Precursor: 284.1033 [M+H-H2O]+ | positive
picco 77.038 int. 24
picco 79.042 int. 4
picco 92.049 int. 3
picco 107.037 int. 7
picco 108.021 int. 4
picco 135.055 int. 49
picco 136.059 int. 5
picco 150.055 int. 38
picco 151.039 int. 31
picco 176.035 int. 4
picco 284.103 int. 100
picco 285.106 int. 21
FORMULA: C15H15N3O4
DIAGNOSTIC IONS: 77.038 = phenyl
SMILES: COc1cc(NC(=O)c2cc(C3CC3)[nH]n2)ccc1C(=O)O
INSTRUMENT: Bruker timsTOF Pro 2
COLLISION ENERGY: 20/40/60 eV combined
CCS: 165.9
